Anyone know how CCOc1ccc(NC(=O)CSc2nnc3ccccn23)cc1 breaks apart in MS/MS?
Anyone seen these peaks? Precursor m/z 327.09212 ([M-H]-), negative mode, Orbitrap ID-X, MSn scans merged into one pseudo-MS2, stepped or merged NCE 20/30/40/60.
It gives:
Peak m/z = 40.00657 41.01439 57.97563 90.03495 91.03020 118.04110 146.02477 150.01290 179.00459 190.00777 208.04314 327.09105
RA = 3.1 6.0 17.6 3.3 5.8 100.0 23.4 54.0 7.4 8.1 7.6 2.6
label = - - [CNS-] [C6H4N-] - [C6H4N3-] [C8H4NO2-] [C6H4N3S-] [C8H5NO2S-] [C8H4N3OS-] [C10H10NO2S-] [C16H15N4O2S-]
